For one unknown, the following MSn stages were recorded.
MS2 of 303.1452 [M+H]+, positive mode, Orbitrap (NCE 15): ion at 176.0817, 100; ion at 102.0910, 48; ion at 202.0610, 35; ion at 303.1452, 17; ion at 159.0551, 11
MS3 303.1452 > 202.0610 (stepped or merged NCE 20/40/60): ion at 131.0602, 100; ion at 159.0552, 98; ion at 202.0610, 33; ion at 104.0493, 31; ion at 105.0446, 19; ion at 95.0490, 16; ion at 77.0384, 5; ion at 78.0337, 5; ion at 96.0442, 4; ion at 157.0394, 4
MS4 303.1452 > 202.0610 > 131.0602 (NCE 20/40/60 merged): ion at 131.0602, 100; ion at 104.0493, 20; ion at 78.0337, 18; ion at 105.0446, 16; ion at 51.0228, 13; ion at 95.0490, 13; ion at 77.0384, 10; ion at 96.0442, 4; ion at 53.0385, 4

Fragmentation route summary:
C15H19N4O3+ -(C5H11NO)-> C10H8N3O2+ -(C2HNO2)-> C8H7N2+
1. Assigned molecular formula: C15H18N4O3
2. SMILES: O=C(NCc1nccnc1-c1ccoc1)NCC1CCCO1
